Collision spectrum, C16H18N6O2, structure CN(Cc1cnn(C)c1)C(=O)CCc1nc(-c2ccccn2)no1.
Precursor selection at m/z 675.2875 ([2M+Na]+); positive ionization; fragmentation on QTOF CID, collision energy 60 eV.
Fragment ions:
349.138 / 100 C16H18N6NaO2+ | 255.087 / 3 | 95.060 / 14 C5H7N2+
